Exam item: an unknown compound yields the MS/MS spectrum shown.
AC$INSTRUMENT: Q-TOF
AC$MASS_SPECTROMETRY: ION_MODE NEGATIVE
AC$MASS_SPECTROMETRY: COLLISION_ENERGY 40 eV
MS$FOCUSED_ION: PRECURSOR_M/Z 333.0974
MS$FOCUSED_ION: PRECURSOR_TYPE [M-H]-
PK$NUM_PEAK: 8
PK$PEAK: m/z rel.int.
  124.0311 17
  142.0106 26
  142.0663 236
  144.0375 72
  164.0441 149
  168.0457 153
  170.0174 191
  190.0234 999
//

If [M-H]- is correct, the neutral compound is 333.0974 + 1.0073 = 334.1047 Da.
Elemental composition C16H13F3N4O (+1.6 ppm, RDBE 11), picked from 82 formulas within 10 ppm.
Assign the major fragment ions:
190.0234 C6H3F3N3O-, loss of C10H9N
170.0174 C6H2F2N3O-, loss of C10H10FN
168.0457 C11H6NO-, loss of C5H6F3N3
164.0441 C5H5F3N3-, loss of C11H7NO
142.0663 C10H8N-, loss of C6H4F3N3O
Everything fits C(C(=O)Nc1[nH]nc(C(F)(F)F)c1C)c1cnc2ccccc2c1, a C16H13F3N4O molecule.
